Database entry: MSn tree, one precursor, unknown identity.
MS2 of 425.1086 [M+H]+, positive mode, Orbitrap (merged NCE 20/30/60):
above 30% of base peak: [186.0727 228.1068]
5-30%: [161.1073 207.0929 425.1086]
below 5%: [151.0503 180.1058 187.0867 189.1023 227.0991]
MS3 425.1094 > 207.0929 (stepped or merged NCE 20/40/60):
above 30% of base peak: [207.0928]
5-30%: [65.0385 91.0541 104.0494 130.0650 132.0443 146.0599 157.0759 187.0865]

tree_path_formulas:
C18H19F2N4O4S+ -(C7H7FN2O3S)-> C11H12FN2O+
- Assigned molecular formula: C18H18F2N4O4S
- Please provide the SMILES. O=c1[nH]c2ccc(S(=O)(=O)N3CCN(c4ccccc4OC(F)F)CC3)cc2[nH]1
